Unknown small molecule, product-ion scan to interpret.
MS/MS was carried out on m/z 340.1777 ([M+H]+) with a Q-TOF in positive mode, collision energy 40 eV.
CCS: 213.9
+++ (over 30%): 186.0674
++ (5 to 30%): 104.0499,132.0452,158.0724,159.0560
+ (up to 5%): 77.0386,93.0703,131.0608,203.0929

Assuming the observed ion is [M+H]+, M is 340.1777 - 1.0073 = 339.1704 Da.
Accurate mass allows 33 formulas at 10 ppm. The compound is C18H21N5O2 (+2.6 ppm, 11 rings plus double bonds).
Given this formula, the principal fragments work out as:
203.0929 C10H11N4O+, loss of C8H11NO
186.0674 C10H8N3O+, loss of C8H14N2O
158.0724 C9H8N3+, loss of C9H14N2O2
132.0452 C8H6NO+, loss of C10H16N4O
104.0499 C7H6N+, loss of C11H16N4O2
Substructure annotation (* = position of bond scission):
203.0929 *NC(=O)c1ccc(-n2cncn2)cc1C
186.0674 *C(=O)c1ccc(-n2cncn2)cc1C
158.0724 *c1ccc(-n2cncn2)cc1C
132.0452 *NC(=O)c1ccc(*)cc1C
Solution: N-[(2S,3R)-2-cyclopropyl-6-oxopiperidin-3-yl]-2-methyl-4-(1H-1,2,4-triazol-1-yl)benzamide (C18H21N5O2), SMILES N1C(=O)CCC(NC(=O)c2ccc(-n3cncn3)cc2C)C1C1CC1.
